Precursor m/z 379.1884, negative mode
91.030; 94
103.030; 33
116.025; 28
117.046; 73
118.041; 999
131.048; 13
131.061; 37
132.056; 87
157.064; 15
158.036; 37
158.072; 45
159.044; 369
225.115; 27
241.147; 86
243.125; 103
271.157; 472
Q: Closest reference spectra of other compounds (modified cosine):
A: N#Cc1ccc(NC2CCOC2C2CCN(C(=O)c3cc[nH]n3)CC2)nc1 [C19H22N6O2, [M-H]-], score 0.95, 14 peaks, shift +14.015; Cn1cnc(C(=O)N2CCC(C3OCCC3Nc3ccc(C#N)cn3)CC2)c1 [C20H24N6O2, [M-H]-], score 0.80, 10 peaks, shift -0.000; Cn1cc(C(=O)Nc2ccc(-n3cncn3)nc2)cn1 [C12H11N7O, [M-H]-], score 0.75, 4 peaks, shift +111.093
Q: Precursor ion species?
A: [M-H]-
Q: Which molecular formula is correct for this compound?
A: C20H24N6O2
Q: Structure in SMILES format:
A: Cc1nc(C(=O)N2CCC(C3OCCC3Nc3ccc(C#N)cn3)CC2)c[nH]1
Q: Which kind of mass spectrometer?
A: Bruker timsTOF Pro 2
Q: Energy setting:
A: 60 eV
Q: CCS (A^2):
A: 204.2
